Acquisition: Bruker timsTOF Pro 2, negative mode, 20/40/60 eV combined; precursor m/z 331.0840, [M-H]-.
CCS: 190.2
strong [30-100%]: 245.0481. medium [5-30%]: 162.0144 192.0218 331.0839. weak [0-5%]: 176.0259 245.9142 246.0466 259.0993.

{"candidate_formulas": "C10H22ClN2O6P (+2.6 ppm), C12H22F2O4S2 (-4.5 ppm), C17H17ClN2O3 (-4.5 ppm), C12H25ClO4S2 (+9.0 ppm); 83 CHNOPSFCl formulas within 10 ppm", "formula": "C17H17ClN2O3", "smiles": "CC(CN(C(=O)c1ccc2ccc(Cl)cc2n1)C1CC1)C(=O)O", "name": "3-[1-(7-chloroquinolin-2-yl)-N-cyclopropylformamido]-2-methylpropanoic acid"}
